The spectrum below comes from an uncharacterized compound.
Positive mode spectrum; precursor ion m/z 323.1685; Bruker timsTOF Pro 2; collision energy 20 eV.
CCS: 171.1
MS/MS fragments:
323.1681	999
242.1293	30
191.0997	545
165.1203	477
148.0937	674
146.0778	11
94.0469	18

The [M+H]+ assignment implies a neutral mass of 323.1685 - 1.0073 = 322.1612 Da.
Formula: C16H20F2N4O, +2.2 ppm, RDBE 8 (one of 29 candidates at 10 ppm).
Fragment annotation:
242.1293 C14H16N3O+, loss of C2H5F2N
191.0997 C8H13F2N2O+, loss of C8H8N2
165.1203 C7H15F2N2+, loss of C9H6N2O
148.0937 C7H12F2N+, loss of C9H9N3O
Which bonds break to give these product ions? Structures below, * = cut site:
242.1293 *CCC(CC*)NC(=O)NCc1cccc(C#N)c1
191.0997 *C(=O)NC1CCN(CC(F)F)CC1
165.1203 *NC1CCN(CC(F)F)CC1
148.0937 *C1CCN(CC(F)F)CC1
The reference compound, N#Cc1cccc(CNC(=O)NC2CCN(CC(F)F)CC2)c1, has the formula C16H20F2N4O.
